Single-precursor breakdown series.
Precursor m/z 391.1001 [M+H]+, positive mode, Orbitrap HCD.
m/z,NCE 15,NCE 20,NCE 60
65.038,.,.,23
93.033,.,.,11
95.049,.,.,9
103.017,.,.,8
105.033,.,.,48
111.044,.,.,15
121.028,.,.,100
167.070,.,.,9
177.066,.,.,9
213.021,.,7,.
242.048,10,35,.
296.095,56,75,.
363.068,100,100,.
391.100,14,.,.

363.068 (C13H19N2O6S2+) dominates at low energy and 121.028 (C7H5O2+) at high energy.
Fragments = 363.068 C13H19N2O6S2+, 296.095 C14H18NO4S+, 242.048 C10H12NO4S+, 121.028 C7H5O2+, 105.033 C7H5O+, 93.033 C6H5O+, 65.038 C5H5+
Formula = C15H22N2O6S2
Smiles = CCOC(=O)c1cccc(S(=O)(=O)N2CCCC(NS(C)(=O)=O)C2)c1
